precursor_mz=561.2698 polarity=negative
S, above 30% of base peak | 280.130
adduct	[2M-H]-
formula	C13H19N3O4
precursor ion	C26H37N6O8-
instrument	Bruker timsTOF Pro 2
collision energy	20 eV
